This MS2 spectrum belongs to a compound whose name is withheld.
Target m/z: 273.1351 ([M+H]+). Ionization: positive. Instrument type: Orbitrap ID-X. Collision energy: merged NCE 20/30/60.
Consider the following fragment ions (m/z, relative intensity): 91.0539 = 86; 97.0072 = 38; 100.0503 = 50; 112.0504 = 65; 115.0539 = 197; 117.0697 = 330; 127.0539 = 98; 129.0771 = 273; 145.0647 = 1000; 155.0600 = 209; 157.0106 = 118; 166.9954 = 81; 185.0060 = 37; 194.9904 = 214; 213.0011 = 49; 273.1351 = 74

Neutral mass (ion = [M+H]+): 273.1351 - 1.0073 = 272.1278 Da.
For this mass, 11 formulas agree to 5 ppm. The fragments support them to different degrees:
C14H16N4O2 +1.8 ppm, 82%
C11H17FN4O3 -2.4 ppm, 28%
C11H20ClF3N2 +4.1 ppm, 35%
C12H21N2O3P -4.2 ppm, 15%
C9H17ClN8 +5.0 ppm, 50%
m/z 129.0771: C4H9N4O+ (C14H16N4O2); unassigned (C9H17ClN8).
C14H16N4O2 accounts for the largest share of fragment intensity and is selected (+1.8 ppm, RDBE 9).
Annotated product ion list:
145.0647 C10H9O+, loss of C4H8N4O
129.0771 C4H9N4O+, loss of C10H8O
127.0539 C10H7+, loss of C4H10N4O2
117.0697 C9H9+, loss of C5H8N4O2
115.0539 C9H7+, loss of C5H10N4O2
112.0504 C4H6N3O+, loss of C10H11NO
100.0503 C3H6N3O+, loss of C11H11NO
91.0539 C7H7+, loss of C7H10N4O2; benzyl/tropylium
Explained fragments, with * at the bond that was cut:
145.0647 *C(=O)C1CC1c1ccccc1
129.0771 *NCCc1n[nH]c(=O)[nH]1
117.0697 *C1CC1c1ccccc1
115.0539 *C1CC1c1ccccc1
The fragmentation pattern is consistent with O=C(NCCc1n[nH]c(=O)[nH]1)C1CC1c1ccccc1, formula C14H16N4O2.
